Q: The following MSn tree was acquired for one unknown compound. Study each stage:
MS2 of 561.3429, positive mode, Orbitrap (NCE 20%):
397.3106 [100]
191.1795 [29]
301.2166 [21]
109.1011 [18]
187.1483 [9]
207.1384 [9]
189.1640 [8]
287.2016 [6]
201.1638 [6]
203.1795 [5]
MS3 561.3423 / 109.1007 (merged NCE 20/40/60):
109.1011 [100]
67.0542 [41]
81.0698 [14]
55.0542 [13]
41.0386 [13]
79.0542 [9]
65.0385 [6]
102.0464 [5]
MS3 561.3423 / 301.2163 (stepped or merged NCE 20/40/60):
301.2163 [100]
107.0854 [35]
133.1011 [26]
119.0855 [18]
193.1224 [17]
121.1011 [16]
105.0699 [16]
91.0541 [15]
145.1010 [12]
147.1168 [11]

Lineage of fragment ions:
C32H49O8+, minus C24H36O8 gives C8H13+
C32H49O8+, minus C12H20O6 gives C20H29O2+
Adduct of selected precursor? [M+H]+
Write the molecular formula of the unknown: C32H48O8
Which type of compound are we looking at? Lipids and lipid-like molecules > Prenol lipids > Triterpenoids
Tentative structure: CC(=O)OC1CC2C3(C)CCC(OC(=O)CC(=O)O)C(C)(C)C3CCC2(C)C2(C)CCC(C3(C)CCC(=O)O3)C12
